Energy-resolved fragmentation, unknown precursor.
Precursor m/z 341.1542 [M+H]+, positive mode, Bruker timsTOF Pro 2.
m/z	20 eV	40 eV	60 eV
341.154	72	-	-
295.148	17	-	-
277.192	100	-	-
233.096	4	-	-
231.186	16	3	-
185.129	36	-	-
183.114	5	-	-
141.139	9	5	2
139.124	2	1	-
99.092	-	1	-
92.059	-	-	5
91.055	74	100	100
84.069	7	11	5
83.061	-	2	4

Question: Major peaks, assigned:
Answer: 295.148 C15H23N2O2S+, 185.129 C9H17N2O2+, 91.055 C7H7+, 84.069 C4H8N2+
Question: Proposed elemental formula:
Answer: C16H24N2O4S
Question: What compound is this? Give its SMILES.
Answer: CCCC(C(=O)O)N1CCN(S(=O)(=O)Cc2ccccc2)CC1
